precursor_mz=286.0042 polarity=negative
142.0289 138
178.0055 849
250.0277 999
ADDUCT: [M+Cl]-
FORMULA: C12H10ClNO3
GROUPS: ester; aldehyde; benzene ring; indole; aryl chloride
SMILES: C(=O)(OCC)c1[nH]c2ccc(Cl)cc2c1C=O
INSTRUMENT: Orbitrap ID-X
COLLISION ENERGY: merged NCE 15/20/60
